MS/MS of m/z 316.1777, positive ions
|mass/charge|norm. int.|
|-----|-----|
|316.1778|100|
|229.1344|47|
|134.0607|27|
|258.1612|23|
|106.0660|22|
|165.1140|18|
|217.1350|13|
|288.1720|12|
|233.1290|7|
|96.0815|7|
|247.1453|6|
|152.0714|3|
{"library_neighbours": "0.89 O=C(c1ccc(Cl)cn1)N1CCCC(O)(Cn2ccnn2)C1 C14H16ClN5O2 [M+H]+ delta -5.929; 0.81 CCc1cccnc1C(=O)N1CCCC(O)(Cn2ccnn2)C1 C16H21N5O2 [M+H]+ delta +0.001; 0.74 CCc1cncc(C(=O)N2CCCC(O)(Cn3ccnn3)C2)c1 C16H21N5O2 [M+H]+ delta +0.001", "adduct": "[M+H]+", "neutral_mass": "315.1695", "candidate_formulas": "C11H24F3N5S (-0.1 ppm), C13H22FN5O3 (-0.8 ppm), C16H21N5O2 (+2.9 ppm), C12H27ClFN3O3 (-6.6 ppm); 24 CHNOPSFCl formulas within 10 ppm", "formula": "C16H21N5O2", "fragments": "229.1344 C14H17N2O+; 217.1350 C13H17N2O+; 165.1140 C8H13N4+; 134.0607 C8H8NO+; 106.0660 C7H8N+", "groups": "amide, alcohol, pyridine, piperidine", "name": "1-(4-ethylpyridine-2-carbonyl)-3-[(1H-1,2,3-triazol-1-yl)methyl]piperidin-3-ol", "smiles": "c1cn(CC2(O)CCCN(C(=O)c3cc(CC)ccn3)C2)nn1", "instrument": "Bruker timsTOF Pro 2", "collision_energy": "20 eV", "ccs": "169.5"}
